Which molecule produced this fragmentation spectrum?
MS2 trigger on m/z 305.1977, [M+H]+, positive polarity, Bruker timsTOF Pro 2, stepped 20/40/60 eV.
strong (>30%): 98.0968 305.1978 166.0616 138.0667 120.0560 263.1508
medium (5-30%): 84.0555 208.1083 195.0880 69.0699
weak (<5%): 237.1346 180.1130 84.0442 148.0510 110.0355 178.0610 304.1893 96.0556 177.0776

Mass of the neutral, [M+H]+ basis: 305.1977 - 1.0073 = 304.1904 Da
The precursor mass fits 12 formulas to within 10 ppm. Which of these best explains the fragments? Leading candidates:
C9H24N10S -0.6 ppm, 72%
C16H24N4O2 +1.6 ppm, 100%
C11H25ClN8 +4.4 ppm, 66%
C9H21FN10O +6.7 ppm, 51%
C16H24N4O2 is favoured by the fragmentation data (+1.6 ppm; RDBE 7).
Main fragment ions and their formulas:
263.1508 C13H19N4O2+, loss of propene (C3H6)
208.1083 C10H14N3O2+, loss of C6H11N
166.0616 C7H8N3O2+, loss of C9H17N
138.0667 C6H8N3O+, loss of C10H17NO
120.0560 C6H6N3+, loss of C10H19NO2
98.0968 C6H12N+, loss of C10H13N3O2
84.0555 C3H6N3+, loss of C13H19NO2
Proposed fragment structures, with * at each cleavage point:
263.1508 *n1nccc1NC(=O)C1CC(=O)N(C2CCCC2)C1
208.1083 *C(=O)CC(*)C(=O)Nc1ccnn1C(C)C
98.0968 *CN(*)C1CCCC1
84.0555 *Nc1ccnn1*
Match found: C16H24N4O2 / CC(C)n1nccc1NC(=O)C1CC(=O)N(C2CCCC2)C1
